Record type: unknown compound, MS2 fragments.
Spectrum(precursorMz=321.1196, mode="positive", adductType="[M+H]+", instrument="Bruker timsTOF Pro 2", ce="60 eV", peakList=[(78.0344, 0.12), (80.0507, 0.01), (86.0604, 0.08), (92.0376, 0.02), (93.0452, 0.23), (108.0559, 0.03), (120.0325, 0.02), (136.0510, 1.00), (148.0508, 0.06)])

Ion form [M+H]+; neutral M computed as 321.1196 - 1.0073 = 320.1123.
Formula: C14H16N4O5, +0.8 ppm, RDBE 9 (one of 62 candidates at 10 ppm).
Main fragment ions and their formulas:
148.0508 C7H6N3O+, loss of C7H11NO4
136.0510 C6H6N3O+, loss of C8H11NO4
86.0604 C4H8NO+, loss of C10H9N3O4
78.0344 C5H4N+, loss of C9H13N3O5
Which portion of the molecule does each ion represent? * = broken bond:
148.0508 *Cn1nc2ccccn2c1=O
136.0510 *n1nc2ccccn2c1=O
86.0604 *C1COCCN1*
What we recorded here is 4-(3-{3-oxo-2H,3H-[1,2,4]triazolo[4,3-a]pyridin-2-yl}propanoyl)morpholine-3-carboxylic acid, with formula C14H16N4O5 and SMILES O=C(O)C1COCCN1C(=O)CCn1nc2ccccn2c1=O.
